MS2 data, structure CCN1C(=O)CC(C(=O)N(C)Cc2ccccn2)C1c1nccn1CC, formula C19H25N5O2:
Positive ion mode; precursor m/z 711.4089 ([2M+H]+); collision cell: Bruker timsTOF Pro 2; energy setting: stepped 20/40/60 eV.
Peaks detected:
No.|m/z|intensidad
1|123.0929|25
2|138.0557|52
3|152.1185|61
4|206.1293|27
5|234.1241|140
6|260.1383|35
7|356.2083|999
Collision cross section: 249.9
